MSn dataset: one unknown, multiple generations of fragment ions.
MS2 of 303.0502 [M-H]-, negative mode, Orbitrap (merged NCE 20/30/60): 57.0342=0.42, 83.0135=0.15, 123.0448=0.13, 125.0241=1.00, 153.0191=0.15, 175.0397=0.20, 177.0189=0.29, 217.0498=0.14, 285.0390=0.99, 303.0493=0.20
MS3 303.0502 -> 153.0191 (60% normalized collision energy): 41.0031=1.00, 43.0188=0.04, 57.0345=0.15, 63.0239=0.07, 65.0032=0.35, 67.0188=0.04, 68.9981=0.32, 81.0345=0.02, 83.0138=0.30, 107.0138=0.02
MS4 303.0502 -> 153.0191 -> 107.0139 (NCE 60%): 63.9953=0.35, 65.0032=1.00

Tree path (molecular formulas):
C15H11O7- -(C8H6O3)-> C7H5O4- -(CH2O2)-> C6H3O2-
FORMULA: C15H12O7
CLASS: Phenylpropanoids and polyketides > Flavonoids > Flavans
SMILES: O=C1c2c(O)cc(O)cc2OC(c2ccc(O)c(O)c2)C1O
NAME: Taxifolin
REPORTED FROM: Silybum marianum, Pinus sylvestris, Acacia mearnsii, Acacia carneorum and others
